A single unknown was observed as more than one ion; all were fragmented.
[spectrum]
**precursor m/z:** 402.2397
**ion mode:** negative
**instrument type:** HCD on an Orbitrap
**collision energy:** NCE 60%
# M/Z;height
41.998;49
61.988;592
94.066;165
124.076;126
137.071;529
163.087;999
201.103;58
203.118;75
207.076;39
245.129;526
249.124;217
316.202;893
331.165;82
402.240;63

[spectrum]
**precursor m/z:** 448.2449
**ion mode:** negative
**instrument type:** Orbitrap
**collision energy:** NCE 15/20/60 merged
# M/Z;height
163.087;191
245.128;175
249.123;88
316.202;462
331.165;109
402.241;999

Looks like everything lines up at 403.2470 from 402.2397 as [M-H]-; 403.2467 from 448.2449 as [M+HCOO]- neutral.
Formula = C22H33N3O4
Fragments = from the [M-H]- precursor, 316.202 C18H26N3O2-; 249.124 C13H17N2O3-; 245.129 C14H17N2O2-; 163.087 C9H11N2O-; 137.071 C7H9N2O-
Smiles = CC(C)OC(=O)c1c(C)[nH]c(C(=O)N2CCC(CC(=O)N3CCCC3)CC2)c1C
Name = PROPAN-2-YL 2,4-DIMETHYL-5-{4-[2-OXO-2-(PYRROLIDIN-1-YL)ETHYL]PIPERIDINE-1-CARBONYL}-1H-PYRROLE-3-CARBOXYLATE
